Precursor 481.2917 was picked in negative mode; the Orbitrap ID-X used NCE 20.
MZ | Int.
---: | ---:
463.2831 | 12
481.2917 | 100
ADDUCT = [M-H]-
NEUTRAL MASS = 482.3005
CANDIDATE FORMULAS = C21H38F4N6O2 (-0.5 ppm), C28H47ClO2S (+0.9 ppm), C26H38N6O3 (-3.2 ppm), C24H45F2O5P (+3.5 ppm), C21H44ClFN6OS (+4.1 ppm); 51 CHNOPSFCl formulas within 5 ppm
FORMULA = C26H38N6O3
SMILES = NC(=O)C(Cc1ccccc1)NC(=O)C(CCCN=C(N)N)NC(=O)C12CC3CC(CC(C3)C1)C2
